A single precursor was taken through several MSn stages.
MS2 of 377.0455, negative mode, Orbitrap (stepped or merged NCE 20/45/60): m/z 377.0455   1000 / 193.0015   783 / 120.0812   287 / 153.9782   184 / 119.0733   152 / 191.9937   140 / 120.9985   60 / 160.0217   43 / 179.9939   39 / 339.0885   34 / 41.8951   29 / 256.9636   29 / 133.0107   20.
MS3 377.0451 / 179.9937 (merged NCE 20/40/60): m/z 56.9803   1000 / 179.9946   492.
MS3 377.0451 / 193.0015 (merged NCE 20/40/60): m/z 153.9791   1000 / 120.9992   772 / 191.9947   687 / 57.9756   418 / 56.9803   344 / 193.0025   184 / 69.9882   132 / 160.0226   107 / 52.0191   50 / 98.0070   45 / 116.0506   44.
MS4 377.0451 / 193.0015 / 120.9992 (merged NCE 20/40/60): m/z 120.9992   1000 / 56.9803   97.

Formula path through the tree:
C17H17N2O2S3-, minus C9H11NO2S gives C8H6NS2-
C17H17N2O2S3-, minus C8H10NO2S gives C9H7NS2-, minus C3H4S gives C6H3NS-
adduct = [M-H]-
formula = C17H18N2O2S3
smiles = Cc1cc(C)cc(NS(=O)(=O)c2cc(-c3nc(C)cs3)sc2C)c1
